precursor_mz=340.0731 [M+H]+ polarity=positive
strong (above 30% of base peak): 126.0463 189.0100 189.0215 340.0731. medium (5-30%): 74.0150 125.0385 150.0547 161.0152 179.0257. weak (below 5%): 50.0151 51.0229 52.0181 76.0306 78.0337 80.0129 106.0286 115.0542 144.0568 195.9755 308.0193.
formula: C19H14ClNO3
fragments: 189.0100 C11H6ClO+, 161.0152 C10H6Cl+, 150.0547 C8H8NO2+, 126.0463 C10H6+, 125.0385 C10H5+, 106.0286 C6H4NO+, 76.0306 C6H4+, 74.0150 C6H2+
name: 5-chloro-N-(2,3-dihydro-1,4-benzodioxin-6-yl)-1-naphthamide
smiles: O=C(Nc1ccc2c(c1)OCCO2)c1cccc2c(Cl)cccc12
instrument: Orbitrap ID-X, MSn scans merged into one pseudo-MS2
collision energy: merged NCE 20/40/45/60
